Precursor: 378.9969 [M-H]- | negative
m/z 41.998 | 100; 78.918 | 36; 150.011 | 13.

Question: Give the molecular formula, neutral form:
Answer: C15H14BrClN4O
Question: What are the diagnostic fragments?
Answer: 78.918 = bromide, 41.998 = cyanate
Question: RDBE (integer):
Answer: 10
Question: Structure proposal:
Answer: Cc1c(Br)c(C(=O)NCc2cc3cc(Cl)ccc3[nH]2)nn1C
Question: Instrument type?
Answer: Orbitrap ID-X
Question: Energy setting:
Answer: NCE 60%
